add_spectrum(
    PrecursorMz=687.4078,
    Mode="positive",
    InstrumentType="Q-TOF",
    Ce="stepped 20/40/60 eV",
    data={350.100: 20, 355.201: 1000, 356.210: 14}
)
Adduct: [2M+Na]+
Formula: C19H28N2O3
